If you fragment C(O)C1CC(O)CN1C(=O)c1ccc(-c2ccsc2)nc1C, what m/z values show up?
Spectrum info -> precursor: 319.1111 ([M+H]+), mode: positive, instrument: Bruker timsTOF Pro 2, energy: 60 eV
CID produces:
{"peak_mz": [174.0379,147.0272,173.0303,130.0659,140.0504,202.0329,141.0581,159.0145],
 "height": [1.000,0.932,0.583,0.169,0.114,0.112,0.103,0.083],
 "ion": ["C10H8NS+","","C10H7NS+","","","C11H8NOS+","","C9H5NS+"]}
CCS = 176.7
